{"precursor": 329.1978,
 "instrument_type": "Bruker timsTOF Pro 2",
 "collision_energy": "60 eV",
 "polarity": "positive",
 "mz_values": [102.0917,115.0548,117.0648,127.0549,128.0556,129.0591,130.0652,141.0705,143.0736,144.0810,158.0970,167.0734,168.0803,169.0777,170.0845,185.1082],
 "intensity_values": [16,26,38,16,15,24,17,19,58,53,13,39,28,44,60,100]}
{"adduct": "[M+H]+", "precursor_ion": "C18H25N4O2+", "fragments": "185.1082 C12H13N2+; 170.0845 C11H10N2+; 169.0777 C11H9N2+", "formula": "C18H24N4O2", "rdbe": "9", "smiles": "Cc1cc(C)n(-c2ccccc2CNC(=O)N2CCCC2CO)n1"}
